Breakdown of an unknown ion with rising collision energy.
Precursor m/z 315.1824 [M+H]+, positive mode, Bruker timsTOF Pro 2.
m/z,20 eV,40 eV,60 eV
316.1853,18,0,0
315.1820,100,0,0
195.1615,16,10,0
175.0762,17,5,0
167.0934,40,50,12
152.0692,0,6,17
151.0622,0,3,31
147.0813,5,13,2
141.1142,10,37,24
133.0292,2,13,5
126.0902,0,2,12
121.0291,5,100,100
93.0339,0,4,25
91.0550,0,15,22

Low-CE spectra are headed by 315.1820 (C17H23N4O2+); high-CE spectra are headed by 121.0291 (C7H5O2+).
Question: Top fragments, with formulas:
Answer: 175.0762 C11H11O2+, 167.0934 C7H11N4O+, 151.0622 C6H7N4O+, 147.0813 C10H11O+, 141.1142 C6H13N4+, 133.0292 C8H5O2+, 121.0291 C7H5O2+, 93.0339 C6H5O+
Question: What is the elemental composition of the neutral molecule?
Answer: C17H22N4O2
Question: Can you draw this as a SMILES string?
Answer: CC(C)c1nc(NC(=O)c2ccccc2OC2CCC2)n(C)n1
